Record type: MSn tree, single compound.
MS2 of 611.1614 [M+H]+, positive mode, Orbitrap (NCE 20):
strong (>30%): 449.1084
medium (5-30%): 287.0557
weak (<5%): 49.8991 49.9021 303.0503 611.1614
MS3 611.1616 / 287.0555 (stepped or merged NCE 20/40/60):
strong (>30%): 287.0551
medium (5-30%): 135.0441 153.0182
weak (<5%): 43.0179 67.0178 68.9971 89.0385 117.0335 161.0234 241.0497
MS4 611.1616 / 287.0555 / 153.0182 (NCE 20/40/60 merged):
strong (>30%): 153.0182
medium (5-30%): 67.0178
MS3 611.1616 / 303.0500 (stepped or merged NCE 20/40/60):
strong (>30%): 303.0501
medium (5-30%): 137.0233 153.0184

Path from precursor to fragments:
C27H31O16+, minus C12H20O10 gives C15H11O6+
1. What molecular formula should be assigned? C27H30O16
2. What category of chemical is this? Phenylpropanoids and polyketides > Flavonoids > Flavonoid glycosides
3. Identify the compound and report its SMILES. O=c1cc(-c2ccc(OC3OC(CO)C(O)C(O)C3O)c(OC3OC(CO)C(O)C(O)C3O)c2)oc2cc(O)cc(O)c12
4. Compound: Luteolin 3',4'-di-O-beta-D-glucopyranoside
